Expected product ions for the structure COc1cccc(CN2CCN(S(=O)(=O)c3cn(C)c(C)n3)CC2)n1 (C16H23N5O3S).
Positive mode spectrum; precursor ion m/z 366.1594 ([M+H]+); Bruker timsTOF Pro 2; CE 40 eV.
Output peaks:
84.0696 13 C4H8N2+
108.0454 5 C6H6NO+
122.0613 44 C7H8NO+
123.0689 100
136.0763 5 C8H10NO+
143.0283 6 C5H7N2OS+
148.0707 18
149.0740 9
151.0874 14 C8H11N2O+
159.0228 9
163.0874 23 C9H11N2O+
165.1032 22 C9H13N2O+
177.1027 19 C10H13N2O+
191.1068 8
192.1134 5 C10H14N3O+
202.0651 5
206.1294 9 C11H16N3O+
366.1609 17 C16H24N5O3S+
